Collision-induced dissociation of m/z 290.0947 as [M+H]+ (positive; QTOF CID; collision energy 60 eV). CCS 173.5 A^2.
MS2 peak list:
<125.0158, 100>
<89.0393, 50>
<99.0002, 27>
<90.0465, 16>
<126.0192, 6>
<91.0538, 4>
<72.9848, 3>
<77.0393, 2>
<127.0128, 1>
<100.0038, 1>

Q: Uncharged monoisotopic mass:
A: 289.0870
Q: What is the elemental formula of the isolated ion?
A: C16H17ClNO2+
Q: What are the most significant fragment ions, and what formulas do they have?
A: 125.0158 C7H6Cl+, 89.0393 C7H5+
Q: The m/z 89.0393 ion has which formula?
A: C7H5+
Q: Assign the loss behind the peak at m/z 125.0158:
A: C9H11NO2
Q: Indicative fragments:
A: 125.0158 = chlorobenzyl
Q: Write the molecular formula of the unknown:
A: C16H16ClNO2
Q: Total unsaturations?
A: 9
Q: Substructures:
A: amide, methoxy, benzene ring, aryl chloride
Q: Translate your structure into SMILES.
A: COCc1cccc(C(=O)NCc2cccc(Cl)c2)c1
